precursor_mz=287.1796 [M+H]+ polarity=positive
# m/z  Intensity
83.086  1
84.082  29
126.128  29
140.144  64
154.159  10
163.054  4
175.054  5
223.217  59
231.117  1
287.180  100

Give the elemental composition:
C14H26N2O2S
Rings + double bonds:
3
Top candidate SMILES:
N#CC(C)(C)CS(=O)(=O)N1CCCC(C(C)(C)C)C1
Which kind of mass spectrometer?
Bruker timsTOF Pro 2
CE:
20 eV
Collision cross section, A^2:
165.9
